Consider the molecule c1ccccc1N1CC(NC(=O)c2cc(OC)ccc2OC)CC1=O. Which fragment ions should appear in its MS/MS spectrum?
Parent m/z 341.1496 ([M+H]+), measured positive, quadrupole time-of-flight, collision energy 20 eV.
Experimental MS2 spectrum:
ABUNDANT: 160.076, 165.055, 182.082 | LESS ABUNDANT: 341.150
Ion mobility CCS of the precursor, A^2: 184.0
